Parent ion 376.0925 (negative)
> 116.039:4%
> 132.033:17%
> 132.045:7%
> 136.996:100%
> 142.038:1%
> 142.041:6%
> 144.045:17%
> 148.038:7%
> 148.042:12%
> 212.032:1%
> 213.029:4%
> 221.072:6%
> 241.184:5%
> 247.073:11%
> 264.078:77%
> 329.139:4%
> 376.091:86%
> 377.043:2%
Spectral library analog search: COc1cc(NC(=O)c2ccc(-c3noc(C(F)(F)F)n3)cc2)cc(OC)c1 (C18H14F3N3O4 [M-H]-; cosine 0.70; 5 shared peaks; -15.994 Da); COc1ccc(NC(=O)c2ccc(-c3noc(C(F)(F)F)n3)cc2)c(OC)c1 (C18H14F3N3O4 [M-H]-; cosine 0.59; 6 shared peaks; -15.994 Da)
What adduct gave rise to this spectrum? [M-H]-
State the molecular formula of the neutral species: C18H14F3N3O3
Anyone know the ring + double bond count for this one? 12
Give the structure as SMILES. n1oc(C(F)(F)F)nc1-c1ccc(C(=O)Nc2ccc(C)cc2OC)cc1
State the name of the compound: N-(2-methoxy-4-methylphenyl)-4-[5-(trifluoromethyl)-1,2,4-oxadiazol-3-yl]benzamide
Which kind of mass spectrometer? Bruker timsTOF Pro 2
Collision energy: stepped 20/40/60 eV
CCS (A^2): 189.6
